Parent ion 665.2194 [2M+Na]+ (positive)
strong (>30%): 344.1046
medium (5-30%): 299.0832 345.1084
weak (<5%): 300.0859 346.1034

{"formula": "C15H19N3O3S", "precursor_ion": "C30H38N6NaO6S2+", "instrument": "Bruker timsTOF Pro 2", "collision_energy": "60 eV", "ccs": "255.2"}
